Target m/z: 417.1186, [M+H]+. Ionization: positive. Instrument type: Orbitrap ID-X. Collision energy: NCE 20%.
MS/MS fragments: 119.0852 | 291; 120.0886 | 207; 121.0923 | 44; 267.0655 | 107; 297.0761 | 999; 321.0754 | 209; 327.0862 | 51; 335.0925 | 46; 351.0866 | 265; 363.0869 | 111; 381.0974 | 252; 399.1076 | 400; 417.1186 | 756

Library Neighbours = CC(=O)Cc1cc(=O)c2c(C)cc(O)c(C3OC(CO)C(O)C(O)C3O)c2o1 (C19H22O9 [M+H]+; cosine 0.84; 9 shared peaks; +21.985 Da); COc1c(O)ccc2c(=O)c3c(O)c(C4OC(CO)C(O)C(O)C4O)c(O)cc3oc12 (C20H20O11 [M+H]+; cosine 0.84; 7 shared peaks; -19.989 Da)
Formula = C21H20O9
Class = Isoflavonoids / Isoflavonoid C-glycosides
Np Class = Shikimates and Phenylpropanoids / Isoflavonoids
Smiles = c1(=O)c(-c2ccc(O)cc2)coc2c(C3OC(CO)C(O)C(O)C3O)c(O)ccc12
Name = Puerarin
Main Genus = Pueraria
